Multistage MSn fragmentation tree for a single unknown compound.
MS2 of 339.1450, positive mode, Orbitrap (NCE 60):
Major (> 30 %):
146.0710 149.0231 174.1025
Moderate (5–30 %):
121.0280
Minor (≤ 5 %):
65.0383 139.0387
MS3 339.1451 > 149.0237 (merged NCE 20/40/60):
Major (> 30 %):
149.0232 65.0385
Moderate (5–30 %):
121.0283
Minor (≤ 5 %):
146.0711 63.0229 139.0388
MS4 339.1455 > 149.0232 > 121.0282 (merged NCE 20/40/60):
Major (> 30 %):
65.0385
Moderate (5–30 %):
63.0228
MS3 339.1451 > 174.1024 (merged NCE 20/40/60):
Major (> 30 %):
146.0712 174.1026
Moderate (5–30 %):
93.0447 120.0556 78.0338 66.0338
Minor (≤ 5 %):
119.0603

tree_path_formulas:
C18H19N4O3+ -(C10H14N4)-> C8H5O3+ -(CO)-> C7H5O2+
C18H19N4O3+ -(C8H7NO3)-> C10H12N3+
{"adduct": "[M+H]+", "formula": "C18H18N4O3", "smiles": "CCn1c(CCNC(=O)c2ccc3c(c2)OCO3)nc2cccnc21", "name": "N-(2-{3-ETHYL-3H-IMIDAZO[4,5-B]PYRIDIN-2-YL}ETHYL)-2H-1,3-BENZODIOXOLE-5-CARBOXAMIDE"}
